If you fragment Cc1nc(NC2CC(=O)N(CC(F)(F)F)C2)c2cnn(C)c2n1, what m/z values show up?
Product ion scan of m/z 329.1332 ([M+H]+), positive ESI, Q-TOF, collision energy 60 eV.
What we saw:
strong (>30%): 110.022 [C3H3F3N+] 123.067 147.067 164.094
medium (5-30%): 83.011 [C2H2F3+] 90.016 [C3H2F2N+] 91.036 96.045 [C5H6NO+] 98.041 106.041 118.046 [C5H6F2N+] 120.057 122.073 138.053 [C5H7F3N+] 146.042 [C6H6F2NO+] 162.078 [C7H8N5+] 163.086 166.048 [C6H7F3NO+] 188.094 190.073
